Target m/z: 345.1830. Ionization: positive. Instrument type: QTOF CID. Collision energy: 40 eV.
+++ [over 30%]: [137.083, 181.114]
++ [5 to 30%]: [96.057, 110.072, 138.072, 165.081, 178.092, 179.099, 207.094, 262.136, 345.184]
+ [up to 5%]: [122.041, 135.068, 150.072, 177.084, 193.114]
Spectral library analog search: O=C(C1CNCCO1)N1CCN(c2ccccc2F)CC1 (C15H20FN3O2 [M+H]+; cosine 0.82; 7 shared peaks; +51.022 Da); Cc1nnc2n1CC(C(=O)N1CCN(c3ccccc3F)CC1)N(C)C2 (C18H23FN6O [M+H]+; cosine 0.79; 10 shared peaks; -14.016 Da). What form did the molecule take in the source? [M+H]+. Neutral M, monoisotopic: 344.1761. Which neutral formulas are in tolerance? C17H21FN6O (-1.1 ppm), C14H27F3N2O2S (+3.5 ppm), C19H30ClFS (+4.8 ppm), C18H30Cl2N2 (-8.4 ppm), C14H25ClN6O2 (+8.6 ppm); 51 CHNOPSFCl formulas within 10 ppm. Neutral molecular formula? C17H21FN6O. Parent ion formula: C17H22FN6O+. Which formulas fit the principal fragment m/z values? 262.136 C14H17FN3O+, 207.094 C11H12FN2O+, 181.114 C10H14FN2+, 179.099 C10H12FN2+, 138.072 C8H9FN+. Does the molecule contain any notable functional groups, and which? amide, secondary amine, aniline nitrogen, benzene ring, piperazine, aryl fluoride. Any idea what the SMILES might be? Cc1nnc2n1CC(C(=O)N1CCN(c3ccccc3F)CC1)NC2.
